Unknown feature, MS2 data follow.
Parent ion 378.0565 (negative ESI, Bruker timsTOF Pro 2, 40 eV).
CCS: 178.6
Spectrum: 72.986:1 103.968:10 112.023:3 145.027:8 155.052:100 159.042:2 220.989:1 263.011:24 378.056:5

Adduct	[M-H]-
Neutral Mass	379.0636
Precursor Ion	C14H15F3N3O2S2-
Fragments	145.027 C7H4F3-
Formula	C14H16F3N3O2S2
Rdbe	7
Groups	sulfonamide, benzene ring, trifluoromethyl
Smiles	CC(C)(C)c1nnc(NS(=O)(=O)Cc2ccccc2C(F)(F)F)s1
Name	N-(5-tert-butyl-1,3,4-thiadiazol-2-yl)-1-[2-(trifluoromethyl)phenyl]methanesulfonamide
